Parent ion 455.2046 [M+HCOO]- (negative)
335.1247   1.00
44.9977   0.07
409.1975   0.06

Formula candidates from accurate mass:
C21H26N6O3 (-0.6 ppm), C18H27FN6O4 (-3.4 ppm), C23H35ClO2S (+4.3 ppm); 48 CHNOPSFCl formulas within 5 ppm
Molecular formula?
C21H26N6O3
Annotate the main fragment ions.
409.1975 C21H25N6O3-; 335.1247 C17H15N6O2-; 44.9977 CHO2-
Functional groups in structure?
amide, carbamate, benzene ring, imidazole
Can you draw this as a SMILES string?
CN(CCNc1ccc2ncc(-c3ccc(C(N)=O)cc3)n2n1)C(=O)OC(C)(C)C
Instrument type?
Orbitrap ID-X
Energy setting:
NCE 20
